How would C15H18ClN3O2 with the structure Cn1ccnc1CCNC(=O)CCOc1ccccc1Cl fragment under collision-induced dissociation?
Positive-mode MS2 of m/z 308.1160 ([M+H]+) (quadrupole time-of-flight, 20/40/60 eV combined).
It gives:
mz,intensity,formula
96.069,66,C5H8N2+
97.076,131,C5H9N2+
109.076,999,C6H9N2+
126.103,153,C6H12N3+
180.114,95,C9H14N3O+
308.116,583,C15H19ClN3O2+
